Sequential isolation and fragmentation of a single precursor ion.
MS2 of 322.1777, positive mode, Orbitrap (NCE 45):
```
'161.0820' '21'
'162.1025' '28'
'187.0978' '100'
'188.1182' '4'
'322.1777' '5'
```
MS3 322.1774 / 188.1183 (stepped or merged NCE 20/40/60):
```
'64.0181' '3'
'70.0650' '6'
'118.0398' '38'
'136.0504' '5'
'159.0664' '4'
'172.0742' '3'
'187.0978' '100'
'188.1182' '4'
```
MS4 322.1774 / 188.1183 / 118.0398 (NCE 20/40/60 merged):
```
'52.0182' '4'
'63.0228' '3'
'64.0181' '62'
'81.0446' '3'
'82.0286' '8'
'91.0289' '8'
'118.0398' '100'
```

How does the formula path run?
C17H20N7+, minus C6H6N4 gives C11H14N3+, minus C5H10 gives C6H4N3+
- How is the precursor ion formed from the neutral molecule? [M+H]+
- Suggest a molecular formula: C17H19N7
- Canonical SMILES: c1nc2c(c(N3CCN(c4ncnc5[nH]ccc45)CC3)n1)CCC2
